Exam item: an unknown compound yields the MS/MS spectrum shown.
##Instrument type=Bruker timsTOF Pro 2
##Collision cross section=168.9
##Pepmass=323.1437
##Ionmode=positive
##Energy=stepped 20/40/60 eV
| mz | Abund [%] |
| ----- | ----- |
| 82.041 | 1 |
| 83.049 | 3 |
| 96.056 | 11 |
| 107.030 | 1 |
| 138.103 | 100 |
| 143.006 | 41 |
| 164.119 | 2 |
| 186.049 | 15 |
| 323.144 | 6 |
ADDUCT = [M+H]+
FORMULA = C16H20ClFN4
SMILES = CC(NCc1c(F)cccc1Cl)c1nnc2n1CCCCC2
